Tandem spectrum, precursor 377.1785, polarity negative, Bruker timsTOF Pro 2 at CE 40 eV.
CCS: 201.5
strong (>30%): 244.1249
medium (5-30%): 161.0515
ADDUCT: [M-H]-
FORMULA: C22H23FN4O
RDBE: 13
GROUPS: amide, benzene ring, pyridine, piperidine, imidazole, aryl fluoride
SMILES: c1nc(C)ccc1CC(=O)N1CCCCC1c1ncc(-c2cccc(F)c2)[nH]1
